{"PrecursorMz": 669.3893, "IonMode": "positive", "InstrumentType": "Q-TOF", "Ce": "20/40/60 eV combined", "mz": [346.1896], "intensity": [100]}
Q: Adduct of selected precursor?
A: [2M+Na]+
Q: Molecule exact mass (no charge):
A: 323.1998
Q: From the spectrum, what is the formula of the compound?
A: C20H25N3O
Q: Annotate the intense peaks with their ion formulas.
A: 346.1896 C20H25N3NaO+
